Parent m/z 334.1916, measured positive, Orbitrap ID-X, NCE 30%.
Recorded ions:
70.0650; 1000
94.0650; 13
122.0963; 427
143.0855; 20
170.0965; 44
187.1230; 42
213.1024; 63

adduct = [M+H]+
formula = C21H23N3O
diagnostic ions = 70.0650 = pyrrolinium (proline/pyrrolidine immonium)
smiles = CCc1ccc(NC(=O)N2CCCC2C(C#N)c2ccccc2)cc1
